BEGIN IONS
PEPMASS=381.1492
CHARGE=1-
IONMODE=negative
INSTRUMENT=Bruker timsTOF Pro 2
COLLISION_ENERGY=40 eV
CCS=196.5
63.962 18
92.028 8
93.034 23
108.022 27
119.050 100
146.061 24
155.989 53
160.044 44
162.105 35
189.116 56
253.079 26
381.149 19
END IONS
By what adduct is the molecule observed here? [M-H]-. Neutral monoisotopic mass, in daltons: 382.1562. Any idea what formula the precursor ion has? C18H25N2O5S-. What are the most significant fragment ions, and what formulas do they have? 189.116 C12H15NO-; 155.989 C6H4O3S-; 119.050 C8H7O-. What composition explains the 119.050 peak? C8H7O-. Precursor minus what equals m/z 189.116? C6H10NO4S. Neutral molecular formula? C18H26N2O5S. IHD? 7. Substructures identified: amide; sulfonamide; benzene ring; morpholine. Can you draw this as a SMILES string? O=C(COc1ccc(S(=O)(=O)NC2CCCCC2)cc1)N1CCOCC1. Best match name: N-cyclohexyl-4-[2-(morpholin-4-yl)-2-oxoethoxy]benzene-1-sulfonamide.
